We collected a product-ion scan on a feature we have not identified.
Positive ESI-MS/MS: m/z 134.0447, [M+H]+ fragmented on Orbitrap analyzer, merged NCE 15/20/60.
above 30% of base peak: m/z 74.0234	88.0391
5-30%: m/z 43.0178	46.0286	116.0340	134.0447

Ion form [M+H]+; neutral M computed as 134.0447 - 1.0073 = 133.0374.
Only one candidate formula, C4H7NO4, falls inside +/-5 ppm (-0.6 ppm; RDBE 2).
Main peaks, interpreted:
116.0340 C4H6NO3+, loss of water (H2O)
88.0391 C3H6NO2+, loss of formic acid (or H2O + CO) (CH2O2)
74.0234 C2H4NO2+, loss of acetic acid (C2H4O2)
46.0286 CH4NO+, loss of C3H4O3
43.0178 C2H3O+, loss of C2H5NO3
Final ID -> NC(CC(=O)O)C(=O)O | C4H7NO4
Chiral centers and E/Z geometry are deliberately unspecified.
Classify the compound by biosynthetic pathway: Amino acids and Peptides > Small peptides > Aminoacids
